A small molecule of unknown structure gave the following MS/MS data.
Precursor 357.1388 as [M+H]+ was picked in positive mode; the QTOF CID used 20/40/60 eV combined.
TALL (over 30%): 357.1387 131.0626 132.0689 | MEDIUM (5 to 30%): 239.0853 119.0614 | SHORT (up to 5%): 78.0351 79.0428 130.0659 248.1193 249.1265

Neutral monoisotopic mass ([M+H]+): 357.1388 - 1.0073 = 356.1315 Da
Mass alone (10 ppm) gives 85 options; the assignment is C18H20N4O2S, error +2.3 ppm, RDBE 11.
Diagnostic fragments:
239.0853 C11H15N2O2S+, loss of C7H6N2
132.0689 C8H8N2+, loss of C10H13N2O2S
119.0614 C7H7N2+, loss of C11H14N2O2S
Cleavage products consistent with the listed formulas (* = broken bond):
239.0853 *CN1CCc2ccc(S(=O)(=O)N(C)C)cc21
132.0689 *Cc1cnc2ccccn12
119.0614 *c1cnc2ccccn12
Identified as CN(C)S(=O)(=O)c1ccc2c(c1)N(Cc1cnc3ccccn13)CC2 (molecular formula C18H20N4O2S).
